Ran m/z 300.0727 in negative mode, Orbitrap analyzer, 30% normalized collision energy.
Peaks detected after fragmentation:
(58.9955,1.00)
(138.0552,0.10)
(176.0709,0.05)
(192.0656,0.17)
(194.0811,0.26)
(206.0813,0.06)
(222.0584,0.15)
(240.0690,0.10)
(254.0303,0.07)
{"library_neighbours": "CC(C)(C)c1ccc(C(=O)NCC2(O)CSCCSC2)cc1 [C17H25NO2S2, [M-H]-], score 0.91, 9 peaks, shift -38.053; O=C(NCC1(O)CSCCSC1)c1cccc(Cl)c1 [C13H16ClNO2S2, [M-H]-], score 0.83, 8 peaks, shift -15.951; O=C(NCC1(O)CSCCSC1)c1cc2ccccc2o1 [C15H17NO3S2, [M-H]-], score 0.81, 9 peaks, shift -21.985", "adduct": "[M-H]-", "candidate_formulas": "C13H19NO3S2 (-2.2 ppm), C12H14F2N3O2P (+2.7 ppm), C11H13F2N5OS (-3.0 ppm); 19 CHNOPSFCl formulas within 5 ppm", "formula": "C13H19NO3S2", "smiles": "Cc1cc(C(=O)NCC2(O)CSCCSC2)c(C)o1"}
